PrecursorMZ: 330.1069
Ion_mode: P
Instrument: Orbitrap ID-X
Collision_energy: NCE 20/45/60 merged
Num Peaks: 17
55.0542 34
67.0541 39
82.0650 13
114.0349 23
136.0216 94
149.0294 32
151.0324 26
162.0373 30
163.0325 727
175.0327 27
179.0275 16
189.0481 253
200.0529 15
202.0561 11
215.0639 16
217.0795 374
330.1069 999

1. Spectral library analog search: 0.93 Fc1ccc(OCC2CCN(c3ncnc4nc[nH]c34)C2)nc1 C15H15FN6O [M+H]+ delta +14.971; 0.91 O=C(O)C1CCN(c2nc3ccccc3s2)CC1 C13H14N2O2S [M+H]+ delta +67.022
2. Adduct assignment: [M+H]+
3. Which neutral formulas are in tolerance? C17H16FN3OS (-0.6 ppm), C15H18F2NO3P (+1.2 ppm), C9H18ClF2N7S (-1.4 ppm), C14H14F3N3O3 (+2.7 ppm), C13H25Cl2NO2S (+4.0 ppm); 32 CHNOPSFCl formulas within 5 ppm
4. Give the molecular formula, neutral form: C17H16FN3OS
5. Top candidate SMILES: Fc1ccc(OCC2CCN(c3nc4ccccc4s3)C2)nc1
